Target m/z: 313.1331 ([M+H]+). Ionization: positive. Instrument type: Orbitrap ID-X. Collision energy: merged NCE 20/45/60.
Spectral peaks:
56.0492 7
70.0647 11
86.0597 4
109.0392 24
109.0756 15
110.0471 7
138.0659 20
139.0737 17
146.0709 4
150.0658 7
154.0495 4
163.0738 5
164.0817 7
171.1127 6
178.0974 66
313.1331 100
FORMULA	C13H20N4O3S
GROUPS	methoxy, sulfonamide, pyrrolidine, pyrimidine
SMILES	COc1ccnc(N2CCC(N(C)S(=O)(=O)C3CC3)C2)n1
